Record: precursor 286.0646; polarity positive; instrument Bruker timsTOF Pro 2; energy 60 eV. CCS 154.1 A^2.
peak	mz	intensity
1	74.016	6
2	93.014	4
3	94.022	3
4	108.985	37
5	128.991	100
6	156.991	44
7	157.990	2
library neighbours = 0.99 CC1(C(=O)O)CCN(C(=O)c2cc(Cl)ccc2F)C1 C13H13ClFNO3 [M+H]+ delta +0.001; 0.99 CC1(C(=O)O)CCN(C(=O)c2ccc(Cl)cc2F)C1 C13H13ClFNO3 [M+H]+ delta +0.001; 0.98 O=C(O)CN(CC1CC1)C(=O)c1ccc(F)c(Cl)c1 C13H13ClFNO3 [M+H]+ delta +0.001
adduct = [M+H]+
formula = C13H13ClFNO3
fragments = 128.991 C6H3ClF+; 108.985 C6H2Cl+; 93.014 C6H2F+
groups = carboxylic acid; amide; benzene ring; piperidine; aryl fluoride; aryl chloride
smiles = O=C(O)C1CCCN(C(=O)c2cccc(F)c2Cl)C1
